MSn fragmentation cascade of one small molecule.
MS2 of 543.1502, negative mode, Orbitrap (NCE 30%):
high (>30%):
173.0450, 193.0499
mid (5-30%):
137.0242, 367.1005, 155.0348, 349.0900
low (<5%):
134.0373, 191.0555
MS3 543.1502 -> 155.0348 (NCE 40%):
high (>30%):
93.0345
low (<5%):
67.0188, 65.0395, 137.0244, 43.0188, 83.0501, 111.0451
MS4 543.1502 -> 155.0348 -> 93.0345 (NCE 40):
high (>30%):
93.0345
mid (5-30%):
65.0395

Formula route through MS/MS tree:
C27H27O12- -(C20H20O8)-> C7H7O4- -(CH2O3)-> C6H5O-
{"adduct": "[M-H]-", "formula": "C27H28O12", "smiles": "c1cc(O)c(OC)cc1C=CC(=O)OC1CC(O)(C(=O)O)CC(O)C1OC(=O)C=Cc1ccc(O)c(OC)c1", "name": "4,5-Diferuloylquinic acid", "main_genus": "Artemisia"}
